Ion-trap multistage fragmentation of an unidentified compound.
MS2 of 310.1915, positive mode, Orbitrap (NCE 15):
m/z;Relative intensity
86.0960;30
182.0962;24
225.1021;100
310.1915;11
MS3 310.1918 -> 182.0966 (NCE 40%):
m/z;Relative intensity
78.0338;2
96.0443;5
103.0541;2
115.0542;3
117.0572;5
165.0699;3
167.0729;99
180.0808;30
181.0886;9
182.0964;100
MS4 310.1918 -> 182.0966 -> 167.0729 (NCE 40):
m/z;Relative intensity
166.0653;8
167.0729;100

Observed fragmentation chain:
C19H24N3O+ -(C6H12N2O)-> C13H12N+ -(CH3)-> C12H9N+
ADDUCT: [M+H]+
FORMULA: C19H23N3O
SMILES: O=C(NC(Cc1ccccn1)c1ccccc1)N1CCCCC1
